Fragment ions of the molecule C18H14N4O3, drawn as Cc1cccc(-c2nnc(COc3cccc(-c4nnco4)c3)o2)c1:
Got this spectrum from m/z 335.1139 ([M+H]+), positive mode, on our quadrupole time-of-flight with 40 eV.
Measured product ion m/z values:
(91.055; 0.24) "C7H7+"
(115.054; 0.12)
(117.070; 0.22)
(119.050; 1.00)
(131.060; 0.02) "C8H7N2+"
(132.069; 0.11) "C8H8N2+"
(145.073; 0.03)
(174.079; 0.40) "C10H10N2O+"
Ion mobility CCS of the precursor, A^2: 178.1
